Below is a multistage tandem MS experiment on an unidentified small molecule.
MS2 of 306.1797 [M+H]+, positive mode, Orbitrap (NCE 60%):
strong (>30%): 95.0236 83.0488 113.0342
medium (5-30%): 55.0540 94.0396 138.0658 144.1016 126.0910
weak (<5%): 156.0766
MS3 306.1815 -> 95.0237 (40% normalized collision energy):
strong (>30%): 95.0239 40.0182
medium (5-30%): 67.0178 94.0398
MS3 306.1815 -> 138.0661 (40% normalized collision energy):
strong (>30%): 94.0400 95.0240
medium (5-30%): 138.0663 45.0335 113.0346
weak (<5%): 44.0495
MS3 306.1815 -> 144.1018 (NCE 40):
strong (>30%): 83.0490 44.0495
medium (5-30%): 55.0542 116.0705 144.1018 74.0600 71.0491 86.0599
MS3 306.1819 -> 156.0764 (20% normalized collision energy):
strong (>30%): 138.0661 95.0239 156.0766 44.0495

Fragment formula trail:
C16H24N3O3+ -(C12H21NO2)-> C4H3N2O+
C16H24N3O3+ -(C10H16O2)-> C6H8N3O+
C16H24N3O3+ -(C9H10N2O)-> C7H14NO2+
FORMULA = C16H23N3O3
SMILES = O=C(c1ccnn1C1CCCC1)N1CCOCC12CCOC2
